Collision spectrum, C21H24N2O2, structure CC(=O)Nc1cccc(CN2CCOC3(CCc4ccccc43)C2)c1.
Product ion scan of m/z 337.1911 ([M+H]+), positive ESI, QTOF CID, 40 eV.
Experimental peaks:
strong (>30%): 106.0655 [C7H8N+] 148.0763 [C9H10NO+]
medium (5-30%): 129.0702 [C10H9+] 158.0970 [C11H12N+] 189.1153 [C12H15NO+]
weak (<5%): 77.0395 [C6H5+] 79.0549 [C6H7+] 107.0494 [C7H7O+] 128.0623 [C10H8+] 234.1284 [C17H16N+]
